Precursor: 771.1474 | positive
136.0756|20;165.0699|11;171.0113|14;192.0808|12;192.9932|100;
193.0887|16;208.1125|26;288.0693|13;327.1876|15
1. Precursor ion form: [M+Na]+
2. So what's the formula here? C37H36N2O9S3
3. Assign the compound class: Benzenoids > Benzene and substituted derivatives > Phenylmethylamines
4. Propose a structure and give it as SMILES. CCN(Cc1cccc(S(=O)(=O)[O-])c1)c1ccc(C(=C2C=CC(=[N+](CC)Cc3cccc(S(=O)(=O)O)c3)C=C2)c2ccccc2S(=O)(=O)O)cc1
5. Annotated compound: Brillant blue
6. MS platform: Orbitrap ID-X, MSn scans merged into one pseudo-MS2
7. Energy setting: stepped or merged NCE 20/40/45/60
